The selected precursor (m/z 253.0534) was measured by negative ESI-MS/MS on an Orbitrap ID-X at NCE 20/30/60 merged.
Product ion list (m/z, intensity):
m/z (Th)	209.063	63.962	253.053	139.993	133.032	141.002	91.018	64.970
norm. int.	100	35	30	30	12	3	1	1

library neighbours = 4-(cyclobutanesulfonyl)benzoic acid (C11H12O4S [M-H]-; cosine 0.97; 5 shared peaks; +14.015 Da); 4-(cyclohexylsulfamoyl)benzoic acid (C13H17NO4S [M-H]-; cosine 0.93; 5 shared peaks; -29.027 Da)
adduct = [M-H]-
candidate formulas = C7H15ClN4O2S (+1.0 ppm), C15H11ClN2 (-1.6 ppm), C9H12F2O6 (+1.9 ppm), C12H14O4S (-2.4 ppm); 10 CHNOPSFCl formulas within 5 ppm
formula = C12H14O4S
neutral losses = CO2 (carbon dioxide) to 209.063
smiles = O=C(O)c1ccc(S(=O)(=O)C2CCCC2)cc1
name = 4-(cyclopentanesulfonyl)benzoic acid
